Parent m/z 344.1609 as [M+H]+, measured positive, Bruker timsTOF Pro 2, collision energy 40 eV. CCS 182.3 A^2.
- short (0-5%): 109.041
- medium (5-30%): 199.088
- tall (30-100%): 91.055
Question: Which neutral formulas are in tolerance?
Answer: C18H21N3O4 (+1.2 ppm), C12H23F2N3O6 (-5.4 ppm), C11H18FN9O3 (+5.7 ppm); 51 CHNOPSFCl formulas within 10 ppm
Question: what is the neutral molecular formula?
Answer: C18H21N3O4
Question: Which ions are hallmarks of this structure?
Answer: 91.055 = benzyl/tropylium
Question: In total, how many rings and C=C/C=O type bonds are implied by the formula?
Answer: 10
Question: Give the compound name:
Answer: 2-[4-(1-benzyl-5-methyl-1H-pyrazole-4-carbonyl)morpholin-2-yl]acetic acid
Question: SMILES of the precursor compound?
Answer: O=C(O)CC1CN(C(=O)c2cnn(Cc3ccccc3)c2C)CCO1
